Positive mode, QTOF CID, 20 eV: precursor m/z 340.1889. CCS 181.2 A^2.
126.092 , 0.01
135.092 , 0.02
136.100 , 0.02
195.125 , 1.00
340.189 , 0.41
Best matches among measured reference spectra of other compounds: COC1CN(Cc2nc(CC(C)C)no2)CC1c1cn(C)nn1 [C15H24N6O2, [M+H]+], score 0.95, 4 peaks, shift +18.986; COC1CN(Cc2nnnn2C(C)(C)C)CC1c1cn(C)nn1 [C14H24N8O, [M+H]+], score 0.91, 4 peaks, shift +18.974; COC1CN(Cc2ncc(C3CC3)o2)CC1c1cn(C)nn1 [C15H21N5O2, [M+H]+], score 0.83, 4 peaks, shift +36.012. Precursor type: [M+H]+. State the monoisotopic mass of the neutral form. 339.1808. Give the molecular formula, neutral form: C17H21N7O. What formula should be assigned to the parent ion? C17H22N7O+. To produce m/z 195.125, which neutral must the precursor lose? C8H7N3. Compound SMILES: COC1CN(Cc2ncnn2-c2ccccc2)CC1c1cn(C)nn1. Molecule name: 5-{[(3S,4S)-3-methoxy-4-(1-methyl-1H-1,2,3-triazol-4-yl)pyrrolidin-1-yl]methyl}-1-phenyl-1H-1,2,4-triazole.
